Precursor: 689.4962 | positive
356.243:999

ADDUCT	[2M+Na]+
NEUTRAL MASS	333.2529
FORMULA	C18H31N5O
INSTRUMENT	Bruker timsTOF Pro 2
COLLISION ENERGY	20 eV
CCS	262.9
